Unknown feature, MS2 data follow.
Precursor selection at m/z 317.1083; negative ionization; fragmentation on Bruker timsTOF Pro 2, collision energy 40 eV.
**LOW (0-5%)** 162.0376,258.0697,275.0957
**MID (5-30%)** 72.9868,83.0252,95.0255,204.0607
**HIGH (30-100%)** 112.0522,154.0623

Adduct [M-H]- -> M = 317.1083 + 1.0073 = 318.1156 Da
Accurate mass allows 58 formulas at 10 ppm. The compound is C15H18N4O2S (+1.7 ppm, 9 rings plus double bonds).
With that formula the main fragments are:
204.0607 C10H10N3S-, loss of C5H7NO2
95.0255 C4H3N2O-, loss of C11H14N2OS
83.0252 C3H3N2O-, loss of C12H14N2OS
Which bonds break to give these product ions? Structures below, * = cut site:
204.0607 *Nc1nnc(Cc2ccc(C)cc2)s1
83.0252 *NCCC(=O)N*
Our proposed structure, CC(=O)NCCC(=O)Nc1nnc(Cc2ccc(C)cc2)s1, matches the formula C15H18N4O2S.
